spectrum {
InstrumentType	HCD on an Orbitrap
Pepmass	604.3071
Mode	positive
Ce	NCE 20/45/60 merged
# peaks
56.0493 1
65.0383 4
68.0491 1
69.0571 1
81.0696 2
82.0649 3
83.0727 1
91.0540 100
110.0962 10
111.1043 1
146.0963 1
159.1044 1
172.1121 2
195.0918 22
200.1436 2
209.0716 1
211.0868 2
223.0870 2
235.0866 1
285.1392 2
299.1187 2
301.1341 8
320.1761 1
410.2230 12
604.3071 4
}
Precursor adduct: [M+H]+. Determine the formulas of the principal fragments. 410.2230 C27H28N3O+, 301.1341 C20H17N2O+, 195.0918 C13H11N2+, 110.0962 C7H12N+, 91.0540 C7H7+. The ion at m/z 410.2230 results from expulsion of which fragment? C13H10N2. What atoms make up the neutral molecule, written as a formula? C40H37N5O. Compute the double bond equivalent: 25. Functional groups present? secondary amine; benzene ring; piperidine; imidazole. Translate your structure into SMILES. c1ccc(Cn2c(-c3ccc(OCC(C4CCNCC4)n4c(-c5ccccc5)nc5ccccc54)cc3)nc3ccccc32)cc1. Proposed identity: Deltarasin.
